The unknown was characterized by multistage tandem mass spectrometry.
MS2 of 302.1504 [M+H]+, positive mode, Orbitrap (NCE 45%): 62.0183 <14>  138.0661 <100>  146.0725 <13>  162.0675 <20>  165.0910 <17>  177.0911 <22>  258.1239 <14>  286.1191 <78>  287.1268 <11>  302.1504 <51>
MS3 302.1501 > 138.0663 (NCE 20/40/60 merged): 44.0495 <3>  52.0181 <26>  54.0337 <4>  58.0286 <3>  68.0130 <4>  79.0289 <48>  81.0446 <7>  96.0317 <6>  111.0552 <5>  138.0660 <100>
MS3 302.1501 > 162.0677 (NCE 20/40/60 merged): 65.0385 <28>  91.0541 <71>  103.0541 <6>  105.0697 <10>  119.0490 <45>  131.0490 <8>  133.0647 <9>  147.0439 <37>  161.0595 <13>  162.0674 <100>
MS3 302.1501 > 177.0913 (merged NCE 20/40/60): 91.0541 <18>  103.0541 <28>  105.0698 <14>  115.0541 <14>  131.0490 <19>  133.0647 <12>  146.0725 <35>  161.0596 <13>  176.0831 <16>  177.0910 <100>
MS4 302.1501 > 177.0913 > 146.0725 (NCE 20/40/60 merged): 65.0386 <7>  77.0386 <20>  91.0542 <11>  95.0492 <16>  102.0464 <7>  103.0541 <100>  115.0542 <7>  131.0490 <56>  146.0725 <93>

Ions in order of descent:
C16H20N3O3+ -(C10H12O2)-> C6H8N3O+
C16H20N3O3+ -(C6H10N3O)-> C10H10O2+
C16H20N3O3+ -(C5H7N3O)-> C11H13O2+ -(CH3O)-> C10H10O+
- What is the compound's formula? C16H19N3O3
- SMILES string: COc1cc(N2CCc3cc(OC)c(OC)cc3C2)ncn1
- Common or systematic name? 6,7-dimethoxy-2-(6-methoxypyrimidin-4-yl)-1,2,3,4-tetrahydroisoquinoline
